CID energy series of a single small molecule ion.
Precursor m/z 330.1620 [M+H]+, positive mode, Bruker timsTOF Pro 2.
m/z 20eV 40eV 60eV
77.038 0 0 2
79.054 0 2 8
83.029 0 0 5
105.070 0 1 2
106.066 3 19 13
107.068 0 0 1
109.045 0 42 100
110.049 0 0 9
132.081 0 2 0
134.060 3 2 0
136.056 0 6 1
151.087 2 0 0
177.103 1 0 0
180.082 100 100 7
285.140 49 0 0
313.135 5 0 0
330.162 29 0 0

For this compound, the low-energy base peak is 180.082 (C10H11FNO+) and the high-energy base peak is 109.045 (C7H6F+).
Question: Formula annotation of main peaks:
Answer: 285.140 C17H18FN2O+, 180.082 C10H11FNO+, 109.045 C7H6F+, 106.066 C7H8N+
Question: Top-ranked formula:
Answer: C18H20FN3O2
Question: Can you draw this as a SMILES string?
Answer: NC(=O)C(NCCNC(=O)Cc1cccc(F)c1)c1ccccc1
